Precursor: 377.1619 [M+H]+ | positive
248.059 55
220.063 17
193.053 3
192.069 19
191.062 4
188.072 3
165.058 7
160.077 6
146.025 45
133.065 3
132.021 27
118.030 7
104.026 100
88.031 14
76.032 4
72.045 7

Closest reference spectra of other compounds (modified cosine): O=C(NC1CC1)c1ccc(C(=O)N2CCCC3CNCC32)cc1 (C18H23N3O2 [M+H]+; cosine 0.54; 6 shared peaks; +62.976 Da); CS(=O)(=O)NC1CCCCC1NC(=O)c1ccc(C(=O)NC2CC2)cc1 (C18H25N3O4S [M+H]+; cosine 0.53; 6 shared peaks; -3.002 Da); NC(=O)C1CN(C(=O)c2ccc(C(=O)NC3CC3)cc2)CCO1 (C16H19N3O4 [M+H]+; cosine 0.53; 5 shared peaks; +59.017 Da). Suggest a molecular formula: C21H20N4O3. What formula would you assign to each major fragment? 248.059 C15H8N2O2+; 220.063 C14H8N2O+; 192.069 C13H8N2+; 118.030 C7H4NO+; 88.031 C7H4+. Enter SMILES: CN(C)C(=O)c1ccc(-c2noc(-c3ccc(C(=O)NC4CC4)cc3)n2)cc1. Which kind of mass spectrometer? Bruker timsTOF Pro 2. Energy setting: 60 eV. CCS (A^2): 206.7.
